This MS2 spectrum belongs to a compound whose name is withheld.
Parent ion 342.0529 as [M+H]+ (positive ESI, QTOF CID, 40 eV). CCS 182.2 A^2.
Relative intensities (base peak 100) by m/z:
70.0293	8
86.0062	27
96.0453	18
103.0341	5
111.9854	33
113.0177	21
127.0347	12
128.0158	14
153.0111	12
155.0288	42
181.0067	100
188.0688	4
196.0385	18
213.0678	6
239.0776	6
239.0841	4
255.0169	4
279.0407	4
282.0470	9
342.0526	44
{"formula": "C14H10F3N3O2S", "smiles": "O=C(Nc1cccc(C(F)(F)F)c1)c1cnc2n(c1=O)CCS2"}
